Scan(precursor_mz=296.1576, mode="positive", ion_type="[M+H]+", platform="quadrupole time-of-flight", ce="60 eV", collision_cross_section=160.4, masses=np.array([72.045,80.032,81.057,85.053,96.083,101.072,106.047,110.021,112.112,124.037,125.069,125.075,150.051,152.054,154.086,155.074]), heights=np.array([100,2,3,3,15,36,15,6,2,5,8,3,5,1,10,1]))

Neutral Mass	295.1508
Formula	C12H20F3N3O2
Groups	amide, tertiary amine, piperazine, trifluoromethyl
Smiles	CC(=O)NCC(=O)N1CCN(CC(F)(F)F)CC1(C)C
Name	N-{2-[2,2-dimethyl-4-(2,2,2-trifluoroethyl)piperazin-1-yl]-2-oxoethyl}acetamide
